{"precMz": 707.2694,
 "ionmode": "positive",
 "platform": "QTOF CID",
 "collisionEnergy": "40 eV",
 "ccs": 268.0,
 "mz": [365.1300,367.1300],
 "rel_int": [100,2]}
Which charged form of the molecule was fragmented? [2M+Na]+. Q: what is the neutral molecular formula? C19H22N2O2S. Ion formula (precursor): C38H44N4NaO4S2+.
